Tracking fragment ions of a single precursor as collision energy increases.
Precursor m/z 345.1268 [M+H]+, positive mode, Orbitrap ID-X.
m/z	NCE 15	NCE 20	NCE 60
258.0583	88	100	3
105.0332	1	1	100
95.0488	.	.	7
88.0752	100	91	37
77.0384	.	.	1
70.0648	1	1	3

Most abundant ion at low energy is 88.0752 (C4H10NO+); at high energy it is 105.0332 (C7H5O+).
fragments	258.0583 C14H12NO2S+; 105.0332 C7H5O+; 88.0752 C4H10NO+
formula	C18H20N2O3S
smiles	Cc1sc(NC(=O)c2ccccc2)c(C(=O)N2CCOCC2)c1C
